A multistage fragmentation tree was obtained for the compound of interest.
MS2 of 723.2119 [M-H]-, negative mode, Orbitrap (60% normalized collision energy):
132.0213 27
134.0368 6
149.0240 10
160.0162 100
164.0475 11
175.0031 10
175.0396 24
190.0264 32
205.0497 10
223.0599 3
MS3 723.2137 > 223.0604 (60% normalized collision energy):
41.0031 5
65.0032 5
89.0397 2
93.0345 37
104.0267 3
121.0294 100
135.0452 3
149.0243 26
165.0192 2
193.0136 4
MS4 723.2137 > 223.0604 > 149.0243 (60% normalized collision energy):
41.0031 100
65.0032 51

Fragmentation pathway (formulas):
C33H39O18- -(C22H28O13)-> C11H11O5- -(C3H6O2)-> C8H5O3-
Predicted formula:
C33H40O18
Predicted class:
Cinnamic acids and derivatives / Hydroxycinnamic acids and derivatives
Identify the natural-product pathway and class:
Shikimates and Phenylpropanoids / Phenylpropanoids (C6-C3) / Cinnamic acids and derivatives
Can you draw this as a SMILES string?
c1(OC)cc(C=CC(=O)OC2OC(COC3OC(CO)C(O)C(O)C3O)C(O)C(O)C2OC(=O)C=Cc2ccc(O)c(OC)c2)cc(OC)c1O
Name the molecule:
1-Sinapoyl-2-feruloylgentiobiose
Genus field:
Brassica
